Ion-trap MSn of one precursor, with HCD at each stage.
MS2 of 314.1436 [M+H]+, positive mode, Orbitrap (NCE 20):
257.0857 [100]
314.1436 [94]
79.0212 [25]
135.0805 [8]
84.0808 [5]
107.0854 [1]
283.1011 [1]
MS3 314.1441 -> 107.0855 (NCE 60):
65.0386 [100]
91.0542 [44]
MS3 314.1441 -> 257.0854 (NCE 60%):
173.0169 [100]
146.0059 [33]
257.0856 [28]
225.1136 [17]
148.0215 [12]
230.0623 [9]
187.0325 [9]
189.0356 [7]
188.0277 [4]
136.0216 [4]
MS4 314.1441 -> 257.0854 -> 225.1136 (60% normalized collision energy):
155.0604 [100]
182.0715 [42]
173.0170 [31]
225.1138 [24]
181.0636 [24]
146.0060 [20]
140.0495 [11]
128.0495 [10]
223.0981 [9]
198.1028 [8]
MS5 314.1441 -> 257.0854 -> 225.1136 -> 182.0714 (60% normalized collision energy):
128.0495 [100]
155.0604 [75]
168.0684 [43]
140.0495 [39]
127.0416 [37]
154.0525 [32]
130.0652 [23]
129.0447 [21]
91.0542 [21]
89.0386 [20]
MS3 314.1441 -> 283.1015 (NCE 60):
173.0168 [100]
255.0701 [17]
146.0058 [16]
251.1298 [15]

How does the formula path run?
C16H20N5S+ -(C3H7N)-> C13H13N4S+ -(S)-> C13H13N4+ -(C2H5N)-> C11H8N3+
C16H20N5S+ -(CH5N)-> C15H15N4S+
Q: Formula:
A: C16H19N5S
Q: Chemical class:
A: Organoheterocyclic compounds > Diazinanes > Piperazines
Q: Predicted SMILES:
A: Cc1nc(N2CCN(C)CC2)nc2c1Nc1ccccc1S2
